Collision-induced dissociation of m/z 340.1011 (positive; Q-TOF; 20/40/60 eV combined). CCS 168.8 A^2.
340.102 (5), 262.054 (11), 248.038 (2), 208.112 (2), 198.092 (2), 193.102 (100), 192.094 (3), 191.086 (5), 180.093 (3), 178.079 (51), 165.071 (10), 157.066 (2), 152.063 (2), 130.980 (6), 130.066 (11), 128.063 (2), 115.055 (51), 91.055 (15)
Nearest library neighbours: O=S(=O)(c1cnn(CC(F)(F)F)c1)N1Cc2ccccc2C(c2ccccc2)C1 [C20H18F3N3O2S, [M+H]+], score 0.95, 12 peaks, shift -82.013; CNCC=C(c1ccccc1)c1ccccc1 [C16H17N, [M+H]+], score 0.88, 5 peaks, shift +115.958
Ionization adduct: [M+H]+
Elemental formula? C19H17NO3S
Can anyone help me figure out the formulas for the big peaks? 193.102 C15H13+, 178.079 C14H10+, 115.055 C9H7+
Annotated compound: 2-(furan-2-sulfonyl)-4-phenyl-1,2,3,4-tetrahydroisoquinoline
Suggested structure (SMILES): O=S(=O)(c1ccco1)N1Cc2ccccc2C(c2ccccc2)C1
